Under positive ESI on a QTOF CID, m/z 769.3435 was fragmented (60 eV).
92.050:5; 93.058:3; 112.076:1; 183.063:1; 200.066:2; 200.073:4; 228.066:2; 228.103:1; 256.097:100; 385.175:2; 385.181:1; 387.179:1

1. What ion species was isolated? [2M+H]+
2. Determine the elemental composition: C21H24N2O5
3. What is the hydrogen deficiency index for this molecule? 11
4. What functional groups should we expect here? carboxylic acid, amide, benzene ring, pyridine, piperidine
5. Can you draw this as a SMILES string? CCOc1cc(C(=O)N2CCC(C(=O)O)CC2)ccc1OCc1cccnc1
6. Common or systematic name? 1-{3-ethoxy-4-[(pyridin-3-yl)methoxy]benzoyl}piperidine-4-carboxylic acid
